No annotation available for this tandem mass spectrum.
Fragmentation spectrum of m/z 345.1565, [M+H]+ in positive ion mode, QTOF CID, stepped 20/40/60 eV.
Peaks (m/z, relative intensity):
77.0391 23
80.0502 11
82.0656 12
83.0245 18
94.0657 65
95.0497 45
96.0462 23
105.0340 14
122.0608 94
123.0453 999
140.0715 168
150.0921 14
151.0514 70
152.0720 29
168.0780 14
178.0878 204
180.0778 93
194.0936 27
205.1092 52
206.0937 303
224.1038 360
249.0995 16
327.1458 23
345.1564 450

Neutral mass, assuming [M+H]+: 345.1565 - 1.0073 = 344.1492 Da.
For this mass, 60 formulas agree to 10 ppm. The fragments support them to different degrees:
C10H20N10O2S +0.2 ppm, 100%
C14H21FN4O5 -1.1 ppm, 100%
C17H20N4O4 +2.2 ppm, 100%
C15H25N2O5P -2.6 ppm, 100%
Coverage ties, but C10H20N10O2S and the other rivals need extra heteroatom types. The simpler C17H20N4O4 is right (+2.2 ppm; RDBE 10).
Main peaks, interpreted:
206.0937 C10H12N3O2+, loss of C7H9NO2
180.0778 C8H10N3O2+, loss of C9H11NO2
178.0878 C10H12NO2+, loss of C7H9N3O2
151.0514 C7H7N2O2+, loss of C10H14N2O2
140.0715 C7H10NO2+, loss of C10H11N3O2
123.0453 C7H7O2+, loss of C10H14N4O2
122.0608 C7H8NO+, loss of C10H13N3O3
Pieces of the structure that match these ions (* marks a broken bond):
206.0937 *CC(C*)N1CC(c2nc(C)no2)CC1=O
180.0778 *C(*)N1CC(c2nc(C)no2)CC1=O
178.0878 *C1CN(C(=O)c2occc2CC)C1
151.0514 *CC(CC(*)=O)c1nc(C)no1
Our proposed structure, C1C(N2CC(c3nc(C)no3)CC2=O)CN1C(=O)c1occc1CC, matches the formula C17H20N4O4.
